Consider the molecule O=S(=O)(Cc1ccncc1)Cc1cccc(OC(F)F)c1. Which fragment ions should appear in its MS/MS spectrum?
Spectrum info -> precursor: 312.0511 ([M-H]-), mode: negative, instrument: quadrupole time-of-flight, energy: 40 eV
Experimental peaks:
91.043 = 100
95.032 = 2
155.005 = 40 C6H5NO2S-
198.093 = 26
CCS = 159.7
